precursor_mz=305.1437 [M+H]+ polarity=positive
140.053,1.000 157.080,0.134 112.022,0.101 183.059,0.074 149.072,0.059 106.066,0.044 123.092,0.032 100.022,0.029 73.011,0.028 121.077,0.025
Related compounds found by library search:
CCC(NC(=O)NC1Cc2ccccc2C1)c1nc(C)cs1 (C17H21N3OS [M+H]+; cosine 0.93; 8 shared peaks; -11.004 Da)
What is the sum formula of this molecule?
C15H20N4OS
The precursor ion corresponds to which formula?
C15H21N4OS+
What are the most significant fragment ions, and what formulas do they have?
183.059 C8H11N2OS+; 157.080 C7H13N2S+; 149.072 C8H9N2O+; 140.053 C7H10NS+; 112.022 C5H6NS+
What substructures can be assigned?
urea; pyridine; thiazole
Give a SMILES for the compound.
CCC(NC(=O)NC(C)c1ccncc1)c1nc(C)cs1
Which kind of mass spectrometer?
Bruker timsTOF Pro 2
Energy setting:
20/40/60 eV combined
CCS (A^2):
171.1
